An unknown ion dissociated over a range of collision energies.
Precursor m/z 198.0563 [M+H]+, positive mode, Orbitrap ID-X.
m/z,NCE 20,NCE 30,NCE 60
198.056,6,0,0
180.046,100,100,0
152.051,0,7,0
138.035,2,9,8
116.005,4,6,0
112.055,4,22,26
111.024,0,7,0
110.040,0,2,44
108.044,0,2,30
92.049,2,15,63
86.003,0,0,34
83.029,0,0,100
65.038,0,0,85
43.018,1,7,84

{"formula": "C9H8FNO3", "smiles": "O=C(C)Nc1ccc(F)c(C(=O)O)c1", "name": "5-acetamido-2-fluorobenzoic acid"}
